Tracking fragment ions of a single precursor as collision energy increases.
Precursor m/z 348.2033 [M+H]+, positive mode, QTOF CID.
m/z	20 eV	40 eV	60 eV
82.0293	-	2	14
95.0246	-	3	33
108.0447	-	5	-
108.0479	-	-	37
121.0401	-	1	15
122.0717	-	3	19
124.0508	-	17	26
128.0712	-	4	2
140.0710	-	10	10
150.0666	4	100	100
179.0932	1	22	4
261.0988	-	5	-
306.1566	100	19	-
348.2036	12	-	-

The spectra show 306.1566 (C14H20N5O3+) as the strongest signal at low energy, with 150.0666 (C7H8N3O+) taking its place at high energy.
fragments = 306.1566 C14H20N5O3+, 179.0932 C8H11N4O+, 150.0666 C7H8N3O+, 124.0508 C5H6N3O+, 122.0717 C6H8N3+, 121.0401 C6H5N2O+, 95.0246 C4H3N2O+, 82.0293 C4H4NO+
formula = C17H25N5O3
smiles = CC(C)Oc1ccnc(N2CC(N3CC(C(=O)N(C)C)CC3=O)C2)n1
name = N,N-dimethyl-5-oxo-1-{1-[4-(propan-2-yloxy)pyrimidin-2-yl]azetidin-3-yl}pyrrolidine-3-carboxamide
